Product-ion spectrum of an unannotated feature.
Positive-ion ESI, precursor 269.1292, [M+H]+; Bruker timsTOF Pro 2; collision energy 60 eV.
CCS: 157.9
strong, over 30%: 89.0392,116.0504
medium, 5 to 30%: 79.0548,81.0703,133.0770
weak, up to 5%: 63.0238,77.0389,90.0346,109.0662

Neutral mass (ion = [M+H]+): 269.1292 - 1.0073 = 268.1219 Da.
Mass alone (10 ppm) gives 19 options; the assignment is C16H16N2O2, error +2.8 ppm, RDBE 10.
Top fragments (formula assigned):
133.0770 C8H9N2+, loss of C8H8O2
116.0504 C8H6N+, loss of C8H11NO2
90.0346 C6H4N+, loss of C10H13NO2
89.0392 C7H5+, loss of C9H12N2O2
81.0703 C6H9+, loss of C10H8N2O2
79.0548 C6H7+, loss of C10H10N2O2
77.0389 C6H5+, loss of C10H12N2O2; phenyl
Cleavage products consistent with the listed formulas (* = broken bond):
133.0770 *N(*)Cc1ccccc1C#N
116.0504 *Cc1ccccc1C#N
89.0392 *Cc1ccccc1*
81.0703 *CC1(*)CCCC1
ID: N#Cc1ccccc1CN1C(=O)CC2(CCCC2)C1=O  FORMULA: C16H16N2O2
